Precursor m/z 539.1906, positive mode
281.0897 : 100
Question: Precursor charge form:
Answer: [2M+Na]+
Question: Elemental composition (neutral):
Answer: C14H14N2O3
Question: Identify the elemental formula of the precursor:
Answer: C28H28N4NaO6+
Question: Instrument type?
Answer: Bruker timsTOF Pro 2
Question: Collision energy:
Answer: 20 eV
Question: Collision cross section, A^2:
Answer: 280.2
